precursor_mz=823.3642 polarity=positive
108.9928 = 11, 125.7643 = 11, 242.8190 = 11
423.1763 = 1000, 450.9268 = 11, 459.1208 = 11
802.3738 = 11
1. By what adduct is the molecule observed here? [2M+Na]+
2. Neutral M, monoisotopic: 400.1859
3. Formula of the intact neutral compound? C19H24N6O4
4. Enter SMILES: Cn1c(=O)n(C)c2nc(NC(=O)CCC(=O)N3CCN4C(=O)CCC4C3)ccc21
5. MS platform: Bruker timsTOF Pro 2
6. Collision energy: 60 eV
7. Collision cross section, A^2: 268.6
